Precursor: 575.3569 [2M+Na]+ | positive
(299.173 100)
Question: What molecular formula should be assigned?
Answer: C16H24N2O2
Question: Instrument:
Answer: Bruker timsTOF Pro 2
Question: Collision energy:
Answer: 20 eV
Question: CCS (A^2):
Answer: 237.5
